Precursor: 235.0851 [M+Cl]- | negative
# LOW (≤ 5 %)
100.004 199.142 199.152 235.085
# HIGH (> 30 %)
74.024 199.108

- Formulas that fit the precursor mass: C9H16N2O3 (-2.0 ppm)
- Empirical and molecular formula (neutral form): C9H16N2O3
- Neutral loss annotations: ClH (hydrogen chloride) to 199.108
- Name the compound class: Organic acids and derivatives > Carboxylic acids and derivatives
- Tentative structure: O=C(O)CNC(=O)NC1CCCCC1
- Assigned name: N-[(CYCLOHEXYLAMINO)CARBONYL]GLYCINE
- Which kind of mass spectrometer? Orbitrap ID-X
- Collision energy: NCE 15
